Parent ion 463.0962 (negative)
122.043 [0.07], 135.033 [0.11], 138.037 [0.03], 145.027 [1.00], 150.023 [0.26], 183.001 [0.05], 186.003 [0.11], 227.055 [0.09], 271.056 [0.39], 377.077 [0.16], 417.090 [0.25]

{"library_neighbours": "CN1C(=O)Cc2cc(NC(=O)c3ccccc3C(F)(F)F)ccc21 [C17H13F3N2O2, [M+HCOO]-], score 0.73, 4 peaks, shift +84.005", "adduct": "[M+HCOO]-", "formula": "C18H18F4N2O3S", "fragments": "417.090 C18H17F4N2O3S-; 377.077 C18H15F2N2O3S-; 271.056 C11H12FN2O3S-; 186.003 C7H5FNO2S-; 150.023 C4H8NO3S-; 145.027 C7H4F3-", "neutral_losses": "CH2O2 (formic acid from the adduct) to 417.090", "rdbe": "9", "smiles": "O=S(=O)(c1cc(NCc2ccccc2C(F)(F)F)ccc1F)N1CCOCC1", "name": "4-fluoro-3-(morpholine-4-sulfonyl)-N-{[2-(trifluoromethyl)phenyl]methyl}aniline", "instrument": "Bruker timsTOF Pro 2", "collision_energy": "40 eV", "ccs": "194.0"}
